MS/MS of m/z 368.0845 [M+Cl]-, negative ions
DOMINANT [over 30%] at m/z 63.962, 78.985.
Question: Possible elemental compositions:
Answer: C9H19N9OS2 (-0.9 ppm), C16H19N3O3S (+1.2 ppm), C14H21FNO5P (+2.9 ppm), C19H15F4N (+3.1 ppm); 34 CHNOPSFCl formulas within 5 ppm
Question: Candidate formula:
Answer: C16H19N3O3S
Question: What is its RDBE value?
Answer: 9
Question: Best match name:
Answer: 2-[4-methyl(methylsulfonyl)anilino]-N-(4-pyridinylmethyl)acetamide
Question: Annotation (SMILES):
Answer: Cc1ccc(N(CC(=O)NCc2ccncc2)S(C)(=O)=O)cc1
Question: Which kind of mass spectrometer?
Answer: Orbitrap ID-X
Question: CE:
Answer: 60% (normalized)
